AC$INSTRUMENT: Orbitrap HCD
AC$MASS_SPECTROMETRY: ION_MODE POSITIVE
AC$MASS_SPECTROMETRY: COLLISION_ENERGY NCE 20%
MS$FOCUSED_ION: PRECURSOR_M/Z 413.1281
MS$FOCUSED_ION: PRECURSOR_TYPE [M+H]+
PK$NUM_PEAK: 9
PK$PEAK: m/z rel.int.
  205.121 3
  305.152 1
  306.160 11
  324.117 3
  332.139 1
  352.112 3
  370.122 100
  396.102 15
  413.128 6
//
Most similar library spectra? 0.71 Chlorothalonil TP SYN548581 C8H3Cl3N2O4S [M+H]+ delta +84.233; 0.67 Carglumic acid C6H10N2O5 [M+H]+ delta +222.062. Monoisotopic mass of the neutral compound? 412.1205. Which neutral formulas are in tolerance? C20H20N4O4S (+0.7 ppm), C11H24Cl2F2N6O4 (+1.0 ppm), C21H21F4O2P (-1.7 ppm), C11H26ClFN4O7S (+3.3 ppm); 107 CHNOPSFCl formulas within 5 ppm. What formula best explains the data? C20H20N4O4S. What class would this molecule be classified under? Benzimidazoles. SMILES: C1(C(N)=O)=C(Nc2ccc3c(c2)n(CC)c(=O)n3CC)c2ccccc2S1(=O)=O. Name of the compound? 3-[(1,3-DIETHYL-2-OXO-2,3-DIHYDRO-1H-1,3-BENZIMIDAZOL-5-YL)AMINO]-1,1-DIOXO-1H-1-BENZOTHIOPHENE-2-CARBOXAMIDE.
